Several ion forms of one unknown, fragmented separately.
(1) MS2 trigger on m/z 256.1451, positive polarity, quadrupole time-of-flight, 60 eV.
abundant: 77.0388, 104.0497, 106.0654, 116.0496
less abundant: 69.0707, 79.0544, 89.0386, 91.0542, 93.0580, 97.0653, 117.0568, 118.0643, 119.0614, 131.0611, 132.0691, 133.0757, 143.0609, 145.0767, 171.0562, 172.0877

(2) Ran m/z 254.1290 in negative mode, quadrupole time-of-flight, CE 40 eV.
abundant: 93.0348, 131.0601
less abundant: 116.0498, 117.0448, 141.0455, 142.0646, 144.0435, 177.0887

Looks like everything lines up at 255.1378 from 256.1451 as [M+H]+, 255.1363 from 254.1290 as [M-H]- neutral.
Question: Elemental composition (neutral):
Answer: C15H17N3O
Question: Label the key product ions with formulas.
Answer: from the [M-H]- precursor, 177.0887 C9H11N3O-, 141.0455 C9H5N2-, 93.0348 C6H5O-
Question: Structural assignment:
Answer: CC1(C)CC1C(=O)Nc1cnn(-c2ccccc2)c1
Question: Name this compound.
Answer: 2,2-dimethyl-N-(1-phenyl-1H-pyrazol-4-yl)cyclopropane-1-carboxamide
